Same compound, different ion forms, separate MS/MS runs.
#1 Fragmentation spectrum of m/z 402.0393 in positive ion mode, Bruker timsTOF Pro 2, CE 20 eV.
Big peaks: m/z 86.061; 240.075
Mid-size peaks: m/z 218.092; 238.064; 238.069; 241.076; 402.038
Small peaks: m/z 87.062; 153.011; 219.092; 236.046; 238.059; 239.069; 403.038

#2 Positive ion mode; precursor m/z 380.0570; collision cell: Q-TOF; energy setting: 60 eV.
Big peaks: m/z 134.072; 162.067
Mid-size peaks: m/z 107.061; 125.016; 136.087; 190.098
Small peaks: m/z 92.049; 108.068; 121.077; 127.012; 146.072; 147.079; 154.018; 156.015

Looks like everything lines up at 379.0501 from 402.0393 as [M+Na]+; 379.0497 from 380.0570 as [M+H]+ neutral.
{"formula": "C17H15Cl2N3O3", "fragments": "from the [M+Na]+ precursor, 240.075 C11H11N3NaO2+; 218.092 C11H12N3O2+; 86.061 C4H8NO+", "smiles": "Cc1ccnc2c1NC(=O)CN2C(=O)C(C)Oc1cccc(Cl)c1Cl"}
